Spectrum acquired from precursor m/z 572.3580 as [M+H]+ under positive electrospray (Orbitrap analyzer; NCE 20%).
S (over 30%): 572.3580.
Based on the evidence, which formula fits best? C33H49NO7. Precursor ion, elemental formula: C33H50NO7+. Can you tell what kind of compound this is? Benzenoids > Fluorenes. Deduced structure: c12c(ccc(C(C)C3NCC(C)CC3O)c1C)C1CC=C3CC(OC4OC(CO)C(O)C(O)C4O)CCC3(C)C1C2. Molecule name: Veratrosine. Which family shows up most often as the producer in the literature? Melanthiaceae.
